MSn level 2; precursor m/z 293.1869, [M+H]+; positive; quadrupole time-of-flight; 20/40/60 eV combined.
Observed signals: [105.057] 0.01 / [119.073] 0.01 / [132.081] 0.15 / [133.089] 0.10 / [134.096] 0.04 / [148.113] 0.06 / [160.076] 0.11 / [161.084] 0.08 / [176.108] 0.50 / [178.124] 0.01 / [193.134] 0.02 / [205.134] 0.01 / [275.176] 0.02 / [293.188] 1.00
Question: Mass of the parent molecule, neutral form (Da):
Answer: 292.1787
Question: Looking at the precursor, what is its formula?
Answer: C16H25N2O3+
Question: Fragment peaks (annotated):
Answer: 176.108 C11H14NO+; 161.084 C10H11NO+; 160.076 C10H10NO+; 148.113 C10H14N+; 134.096 C9H12N+; 133.089 C9H11N+; 132.081 C9H10N+
Question: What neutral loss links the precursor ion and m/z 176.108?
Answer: C5H11NO2
Question: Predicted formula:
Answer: C16H24N2O3
Question: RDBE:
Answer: 6
Question: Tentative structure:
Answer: C1OCCC1(O)CNC(=O)c1ccc(C(C)C)nc1CC
